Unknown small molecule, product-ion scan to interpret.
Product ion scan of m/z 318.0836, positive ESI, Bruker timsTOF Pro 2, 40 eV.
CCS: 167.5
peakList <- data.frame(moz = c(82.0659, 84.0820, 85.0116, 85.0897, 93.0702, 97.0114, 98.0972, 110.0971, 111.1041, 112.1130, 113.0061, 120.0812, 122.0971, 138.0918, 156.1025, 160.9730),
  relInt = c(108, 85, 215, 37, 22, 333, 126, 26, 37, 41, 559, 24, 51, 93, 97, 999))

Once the [M+H]+ adduct is accounted for, M = 318.0836 - 1.0073 = 317.0763 Da.
10 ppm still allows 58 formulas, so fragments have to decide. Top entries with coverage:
C12H17FN3O2PS 0.0 ppm, 100%
C8H14F3N5O3S -2.0 ppm, 100%
C13H19NO4S2 +2.4 ppm, 100%
C11H16FN5OS2 -5.4 ppm, 100%
Tie-break: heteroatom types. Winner C13H19NO4S2 (+2.4 ppm, RDBE 5); runner-up C8H14F3N5O3S needs more element kinds.
Annotated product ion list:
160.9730 C5H5O2S2+, loss of C8H15NO2
156.1025 C8H14NO2+, loss of C5H6O2S2
138.0918 C8H12NO+, loss of C5H8O3S2
98.0972 C6H12N+, loss of C7H8O4S2
97.0114 C5H5S+, loss of C8H15NO4S
85.0116 C4H5S+, loss of C9H15NO4S
82.0659 C5H8N+, loss of C8H12O4S2
Substructure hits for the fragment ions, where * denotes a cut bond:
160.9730 *S(=O)(=O)c1sccc1C
156.1025 *N1CCC(CCC(=O)O)CC1
138.0918 *C(=O)CCC1CCN(*)CC1
98.0972 *CC1CCN(*)CC1
In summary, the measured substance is Cc1ccsc1S(=O)(=O)N1CCC(CCC(=O)O)CC1, of composition C13H19NO4S2.
